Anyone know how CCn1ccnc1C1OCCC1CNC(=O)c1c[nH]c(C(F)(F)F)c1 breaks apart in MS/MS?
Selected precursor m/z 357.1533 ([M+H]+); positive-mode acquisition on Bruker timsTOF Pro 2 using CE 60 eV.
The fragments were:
TALL (>30%):
119.0608 [C7H7N2+], 121.0764 [C7H9N2+], 137.1077 [C8H13N2+], 142.0103 [C6H2F2NO+], 148.0993 [C9H12N2+], 149.1075 [C9H13N2+], 162.0165 [C6H3F3NO+]
MEDIUM (5-30%):
81.0454, 82.0529 [C4H6N2+], 106.0530 [C6H6N2+], 107.0608 [C6H7N2+], 109.0764 [C6H9N2+], 114.0155 [C5H2F2N+], 133.0764 [C8H9N2+], 134.0834 [C8H10N2+], 135.0918 [C8H11N2+], 136.0998 [C8H12N2+], 147.0920 [C9H11N2+], 161.1075 [C10H13N2+], 167.1184 [C9H15N2O+]
